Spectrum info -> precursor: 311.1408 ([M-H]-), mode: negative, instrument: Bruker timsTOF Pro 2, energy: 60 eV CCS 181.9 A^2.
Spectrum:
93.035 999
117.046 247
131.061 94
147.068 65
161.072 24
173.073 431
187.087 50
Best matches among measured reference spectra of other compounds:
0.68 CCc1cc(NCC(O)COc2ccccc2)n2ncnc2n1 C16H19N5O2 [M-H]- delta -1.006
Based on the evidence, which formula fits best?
C18H20N2O3
Parent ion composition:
C18H19N2O3-
Candidate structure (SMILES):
CCC(=O)Nc1cccc(C(=O)NCCOc2ccccc2)c1
